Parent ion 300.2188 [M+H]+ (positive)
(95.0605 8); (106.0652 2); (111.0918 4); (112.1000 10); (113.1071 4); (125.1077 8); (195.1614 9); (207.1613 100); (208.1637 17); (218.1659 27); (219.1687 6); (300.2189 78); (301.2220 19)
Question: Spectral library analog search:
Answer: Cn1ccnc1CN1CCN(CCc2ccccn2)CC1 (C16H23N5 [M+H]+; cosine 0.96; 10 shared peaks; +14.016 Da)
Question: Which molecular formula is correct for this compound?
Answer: C17H25N5
Question: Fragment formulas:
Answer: 218.1659 C13H20N3+, 207.1613 C11H19N4+, 195.1614 C10H19N4+, 112.1000 C6H12N2+, 95.0605 C5H7N2+
Question: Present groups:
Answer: tertiary amine; pyridine; piperazine; imidazole
Question: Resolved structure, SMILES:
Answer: CC1CN(CCc2ccccn2)CCN1Cc1nccn1C
Question: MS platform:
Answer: Bruker timsTOF Pro 2
Question: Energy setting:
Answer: 20 eV
Question: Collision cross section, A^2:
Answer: 170.3
